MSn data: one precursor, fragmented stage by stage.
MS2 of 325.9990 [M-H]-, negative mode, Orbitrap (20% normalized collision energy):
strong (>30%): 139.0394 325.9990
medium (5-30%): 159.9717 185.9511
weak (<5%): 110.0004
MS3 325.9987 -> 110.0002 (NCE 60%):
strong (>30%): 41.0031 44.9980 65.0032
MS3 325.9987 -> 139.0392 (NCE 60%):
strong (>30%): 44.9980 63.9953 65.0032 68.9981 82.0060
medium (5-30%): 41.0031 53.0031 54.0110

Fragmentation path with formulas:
C14H10Cl2NO4- -(C9H8Cl2NO)-> C5H2O3-
C14H10Cl2NO4- -(C7H3Cl2NO)-> C7H7O3-
Question: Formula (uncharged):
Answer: C14H11Cl2NO4
Question: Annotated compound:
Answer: N-(3,4-dichlorophenyl)-5-ethoxy-4-oxo-4H-pyran-2-carboxamide
Question: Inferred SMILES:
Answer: CCOc1coc(C(=O)Nc2ccc(Cl)c(Cl)c2)cc1=O
